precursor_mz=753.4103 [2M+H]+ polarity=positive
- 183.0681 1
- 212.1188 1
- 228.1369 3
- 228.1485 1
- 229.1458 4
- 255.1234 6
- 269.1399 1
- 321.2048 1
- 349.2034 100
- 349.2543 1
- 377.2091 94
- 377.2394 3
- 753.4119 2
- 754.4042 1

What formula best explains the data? C21H24N6O
Assign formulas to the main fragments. 377.2091 C21H25N6O+, 349.2034 C21H25N4O+, 255.1234 C14H15N4O+, 229.1458 C13H17N4+
Anyone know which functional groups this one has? amide, benzene ring, alkyne
Connectivity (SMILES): C#CCCC1(CCC(=O)Nc2cccc(-c3nnc4n3CCCCC4)c2)N=N1
Instrument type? Bruker timsTOF Pro 2
Energy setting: stepped 20/40/60 eV
Collision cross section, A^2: 274.8
